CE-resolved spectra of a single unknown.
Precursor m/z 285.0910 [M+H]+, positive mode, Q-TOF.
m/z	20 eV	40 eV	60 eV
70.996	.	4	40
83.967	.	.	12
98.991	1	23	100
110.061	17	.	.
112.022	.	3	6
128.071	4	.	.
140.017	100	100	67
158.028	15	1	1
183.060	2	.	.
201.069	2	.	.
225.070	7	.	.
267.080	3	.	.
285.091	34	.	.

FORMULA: C12H16N2O4S
SMILES: C(=O)(O)CC1CN(C(=O)c2nc(C)sc2C)CCO1
